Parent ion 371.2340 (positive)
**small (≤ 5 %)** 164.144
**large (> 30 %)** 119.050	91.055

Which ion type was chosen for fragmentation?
[M+H]+
Which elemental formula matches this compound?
C22H30N2O3
Determine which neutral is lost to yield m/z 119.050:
C14H24N2O2
Degrees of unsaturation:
9
Structure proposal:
Cc1ccc(C(=O)NC(C(=O)NCCO)C23CC4CC(CC(C4)C2)C3)cc1
Instrument:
Bruker timsTOF Pro 2
CE:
60 eV
Collision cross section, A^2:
194.5
